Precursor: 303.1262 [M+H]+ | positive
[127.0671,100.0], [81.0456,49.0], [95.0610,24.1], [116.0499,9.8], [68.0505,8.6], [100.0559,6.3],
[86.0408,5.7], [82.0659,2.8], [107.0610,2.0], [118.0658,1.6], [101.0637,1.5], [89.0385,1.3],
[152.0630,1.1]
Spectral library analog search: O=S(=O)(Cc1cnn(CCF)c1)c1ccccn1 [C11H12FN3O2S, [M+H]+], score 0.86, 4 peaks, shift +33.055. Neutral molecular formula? C15H15FN4O2. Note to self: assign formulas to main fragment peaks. 127.0671 C6H8FN2+. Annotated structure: Cc1ccccc1-c1noc(=O)n1Cc1cnn(CCF)c1. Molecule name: 4-{[1-(2-fluoroethyl)-1H-pyrazol-4-yl]methyl}-3-(2-methylphenyl)-4,5-dihydro-1,2,4-oxadiazol-5-one. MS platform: Bruker timsTOF Pro 2. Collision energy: 40 eV. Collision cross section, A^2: 172.9.
